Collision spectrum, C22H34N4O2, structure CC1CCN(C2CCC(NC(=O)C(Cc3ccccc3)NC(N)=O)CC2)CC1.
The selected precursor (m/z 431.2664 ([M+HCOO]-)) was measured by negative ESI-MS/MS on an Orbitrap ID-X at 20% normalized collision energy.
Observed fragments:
385.261 [27] [C22H33N4O2-]; 342.255 [35] [C21H32N3O-]; 325.228 [4] [C21H29N2O-]; 44.998 [100]; 41.998 [16] [CNO-]
